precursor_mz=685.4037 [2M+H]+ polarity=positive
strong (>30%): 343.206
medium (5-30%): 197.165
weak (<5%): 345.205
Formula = C17H30N2O3S
Fragments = 197.165 C11H21N2O+
Smiles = C(C1CCN(S(=O)(=O)CC2CC(C)C2)CC1)N1CCCCC1=O
Instrument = Bruker timsTOF Pro 2
Collision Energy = 40 eV
Ccs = 256.8
